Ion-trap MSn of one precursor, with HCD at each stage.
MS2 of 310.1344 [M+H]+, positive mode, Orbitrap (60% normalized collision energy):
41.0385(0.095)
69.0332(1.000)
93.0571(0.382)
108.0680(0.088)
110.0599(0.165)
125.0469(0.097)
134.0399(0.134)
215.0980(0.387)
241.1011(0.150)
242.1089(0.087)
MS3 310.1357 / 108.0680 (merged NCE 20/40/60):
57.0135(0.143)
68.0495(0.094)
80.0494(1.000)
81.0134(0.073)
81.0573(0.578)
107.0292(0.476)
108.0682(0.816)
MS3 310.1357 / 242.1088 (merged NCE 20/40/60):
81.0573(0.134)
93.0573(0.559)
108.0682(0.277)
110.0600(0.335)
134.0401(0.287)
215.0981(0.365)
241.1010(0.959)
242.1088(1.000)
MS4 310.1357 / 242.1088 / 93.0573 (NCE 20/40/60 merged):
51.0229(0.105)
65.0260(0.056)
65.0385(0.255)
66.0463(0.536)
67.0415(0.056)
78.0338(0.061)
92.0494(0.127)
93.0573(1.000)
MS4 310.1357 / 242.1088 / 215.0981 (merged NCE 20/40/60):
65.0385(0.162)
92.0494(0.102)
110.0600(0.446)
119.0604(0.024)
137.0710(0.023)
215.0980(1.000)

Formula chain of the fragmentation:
C18H17FN3O+, minus C4H4O gives C14H13FN3+, minus CHN gives C13H12FN2+
What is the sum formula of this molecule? C18H16FN3O
Identify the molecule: N-[2-(4-fluorophenyl)-7-methylimidazo[1,2-a]pyridin-3-yl]cyclopropanecarboxamide
Tentative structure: Cc1ccn2c(NC(=O)C3CC3)c(-c3ccc(F)cc3)nc2c1
